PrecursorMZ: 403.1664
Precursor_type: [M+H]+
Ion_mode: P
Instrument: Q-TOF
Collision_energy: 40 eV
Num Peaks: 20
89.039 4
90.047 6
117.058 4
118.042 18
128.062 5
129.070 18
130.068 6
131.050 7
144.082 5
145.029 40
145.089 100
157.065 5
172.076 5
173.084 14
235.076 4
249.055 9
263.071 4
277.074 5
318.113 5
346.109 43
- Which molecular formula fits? C24H22N2O4
- Suggested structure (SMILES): O=C(NC1CC1)c1ccc(CN(C(=O)c2cc3ccccc3c(=O)o2)C2CC2)cc1
